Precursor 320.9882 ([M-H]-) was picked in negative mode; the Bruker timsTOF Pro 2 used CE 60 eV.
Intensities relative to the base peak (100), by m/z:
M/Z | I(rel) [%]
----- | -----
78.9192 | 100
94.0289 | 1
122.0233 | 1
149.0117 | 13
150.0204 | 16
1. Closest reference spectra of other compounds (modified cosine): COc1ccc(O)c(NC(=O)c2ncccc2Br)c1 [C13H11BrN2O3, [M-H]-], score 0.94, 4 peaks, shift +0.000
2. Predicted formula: C13H11BrN2O3
3. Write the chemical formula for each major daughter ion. 150.0204 C7H4NO3-; 149.0117 C7H3NO3-; 78.9192 Br-
4. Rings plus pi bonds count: 9
5. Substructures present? amide; phenol; methoxy; benzene ring; pyridine; aryl bromide
6. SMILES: COc1cccc(NC(=O)c2ccc(Br)cn2)c1O
